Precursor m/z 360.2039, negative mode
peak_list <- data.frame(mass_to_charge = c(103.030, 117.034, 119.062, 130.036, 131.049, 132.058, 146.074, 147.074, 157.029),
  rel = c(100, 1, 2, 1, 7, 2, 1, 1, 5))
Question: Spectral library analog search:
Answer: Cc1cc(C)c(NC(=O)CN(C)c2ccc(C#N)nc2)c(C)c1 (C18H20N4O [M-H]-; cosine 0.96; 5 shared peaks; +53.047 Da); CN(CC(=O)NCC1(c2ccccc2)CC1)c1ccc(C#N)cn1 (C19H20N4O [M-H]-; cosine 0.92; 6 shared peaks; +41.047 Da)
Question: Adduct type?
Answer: [M+HCOO]-
Question: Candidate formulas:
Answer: C17H25N5O (-0.7 ppm), C9H27ClFN9 (-1.6 ppm), C16H29NO5 (+3.6 ppm), C15H30N3O2P (-5.9 ppm); 11 CHNOPSFCl formulas within 10 ppm
Question: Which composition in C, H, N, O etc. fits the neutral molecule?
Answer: C17H25N5O
Question: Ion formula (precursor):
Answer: C18H26N5O3-
Question: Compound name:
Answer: 2-[(5-cyanopyridin-2-yl)(methyl)amino]-N-[(1-ethylpiperidin-3-yl)methyl]acetamide
Question: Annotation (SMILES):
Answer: CCN1CCCC(CNC(=O)CN(C)c2ccc(C#N)cn2)C1
Question: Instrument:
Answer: Bruker timsTOF Pro 2
Question: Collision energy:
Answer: 60 eV
Question: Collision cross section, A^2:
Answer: 191.3
